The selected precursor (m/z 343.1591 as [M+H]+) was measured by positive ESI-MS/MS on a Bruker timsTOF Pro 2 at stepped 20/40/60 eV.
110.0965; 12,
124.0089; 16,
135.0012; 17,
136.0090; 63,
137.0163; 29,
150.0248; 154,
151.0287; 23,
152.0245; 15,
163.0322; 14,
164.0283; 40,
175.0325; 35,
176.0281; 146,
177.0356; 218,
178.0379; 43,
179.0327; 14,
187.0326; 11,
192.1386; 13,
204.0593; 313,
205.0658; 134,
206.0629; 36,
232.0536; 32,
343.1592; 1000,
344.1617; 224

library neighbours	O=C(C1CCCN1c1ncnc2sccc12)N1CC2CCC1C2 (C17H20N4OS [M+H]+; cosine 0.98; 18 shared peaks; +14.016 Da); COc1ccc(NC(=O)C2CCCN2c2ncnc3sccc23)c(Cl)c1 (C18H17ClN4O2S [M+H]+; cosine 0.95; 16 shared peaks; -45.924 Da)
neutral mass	342.1514
formula	C18H22N4OS
fragments	232.0536 C11H10N3OS+, 204.0593 C10H10N3S+, 176.0281 C8H6N3S+, 175.0325 C9H7N2S+, 164.0283 C7H6N3S+, 136.0090 C6H4N2S+
smiles	O=C(C1CCCN1c1ncnc2sccc12)N1CC2CCCC2C1
